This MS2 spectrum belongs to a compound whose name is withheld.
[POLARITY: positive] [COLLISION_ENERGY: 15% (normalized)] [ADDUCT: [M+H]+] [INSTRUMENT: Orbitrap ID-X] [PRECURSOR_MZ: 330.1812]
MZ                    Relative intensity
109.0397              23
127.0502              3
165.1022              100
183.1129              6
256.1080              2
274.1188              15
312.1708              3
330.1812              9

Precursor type [M+H]+; M(neutral) = 330.1812 - 1.0073 = 329.1739 Da.
Neutral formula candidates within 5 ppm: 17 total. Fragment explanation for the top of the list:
C18H23N3O3 -0.1 ppm, 100%
C11H23N9OS -2.1 ppm, 93%
C12H24N7O2P +3.1 ppm, 88%
Top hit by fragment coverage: C18H23N3O3 [-0.1 ppm, RDBE 9]
My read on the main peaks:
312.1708 C18H22N3O2+, loss of water (H2O)
274.1188 C14H16N3O3+, loss of butene (C4H8)
165.1022 C9H13N2O+, loss of C9H11NO2
109.0397 C5H5N2O+, loss of C13H19NO2
It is 3-[(1-tert-butyl-5-methyl-1H-pyrazol-4-yl)formamido]-2-phenylpropanoic acid, C18H23N3O3; SMILES string c1nn(C(C)(C)C)c(C)c1C(=O)NCC(C(=O)O)c1ccccc1.
Note: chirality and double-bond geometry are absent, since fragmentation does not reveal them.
